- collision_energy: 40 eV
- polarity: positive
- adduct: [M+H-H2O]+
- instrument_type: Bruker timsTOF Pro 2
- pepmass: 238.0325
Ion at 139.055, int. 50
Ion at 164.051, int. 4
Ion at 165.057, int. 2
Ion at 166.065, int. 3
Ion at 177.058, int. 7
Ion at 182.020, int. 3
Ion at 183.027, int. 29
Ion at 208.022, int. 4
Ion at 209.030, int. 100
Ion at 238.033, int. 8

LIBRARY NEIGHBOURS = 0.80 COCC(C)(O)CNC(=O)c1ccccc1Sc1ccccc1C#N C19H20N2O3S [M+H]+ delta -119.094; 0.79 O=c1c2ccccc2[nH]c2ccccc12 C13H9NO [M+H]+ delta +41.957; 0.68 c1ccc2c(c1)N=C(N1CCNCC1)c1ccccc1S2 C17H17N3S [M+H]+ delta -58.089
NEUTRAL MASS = 255.0354
FORMULA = C14H9NO2S
FRAGMENTS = 209.030 C13H7NS+; 208.022 C13H6NS+; 183.027 C12H7S+
NEUTRAL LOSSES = CH2O (formaldehyde) to 208.022
GROUPS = carboxylic acid, nitrile, benzene ring
SMILES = N#Cc1ccccc1Sc1ccccc1C(=O)O
